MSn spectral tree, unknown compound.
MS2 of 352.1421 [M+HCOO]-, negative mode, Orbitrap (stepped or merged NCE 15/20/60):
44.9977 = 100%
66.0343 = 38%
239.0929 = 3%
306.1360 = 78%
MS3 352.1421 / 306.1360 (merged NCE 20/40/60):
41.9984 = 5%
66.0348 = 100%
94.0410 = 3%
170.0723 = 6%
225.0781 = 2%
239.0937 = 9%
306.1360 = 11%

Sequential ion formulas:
C18H18N5O3-, minus CH2O2 gives C17H16N5O-
FORMULA	C17H17N5O
SMILES	O=C(NCCn1cccc1)c1cccc(Nc2ncccn2)c1
